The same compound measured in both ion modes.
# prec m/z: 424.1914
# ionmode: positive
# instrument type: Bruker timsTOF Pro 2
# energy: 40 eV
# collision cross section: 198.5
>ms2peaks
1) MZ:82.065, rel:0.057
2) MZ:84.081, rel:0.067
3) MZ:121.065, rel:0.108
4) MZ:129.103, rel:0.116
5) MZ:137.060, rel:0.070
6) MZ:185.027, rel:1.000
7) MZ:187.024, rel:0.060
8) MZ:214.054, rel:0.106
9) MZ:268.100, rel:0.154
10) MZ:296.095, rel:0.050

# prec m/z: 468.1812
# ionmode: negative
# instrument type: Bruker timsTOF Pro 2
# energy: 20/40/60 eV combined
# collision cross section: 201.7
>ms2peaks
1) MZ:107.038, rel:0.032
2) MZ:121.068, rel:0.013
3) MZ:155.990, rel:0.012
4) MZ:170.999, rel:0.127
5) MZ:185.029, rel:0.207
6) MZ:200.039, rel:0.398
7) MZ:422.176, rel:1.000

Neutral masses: 423.1841 from 424.1914 as [M+H]+; 423.1830 from 468.1812 as [M+HCOO]-.
Formula	C20H29N3O5S
Fragments	from the [M+HCOO]- precursor, 422.176 C20H28N3O5S-, 200.039 C8H10NO3S-, 185.029 C8H9O3S-, 107.038 C6H5NO-
Smiles	CCOc1ccc(S(=O)(=O)N2CCC(C(=O)NC3C(=O)NCCC3C)CC2)cc1
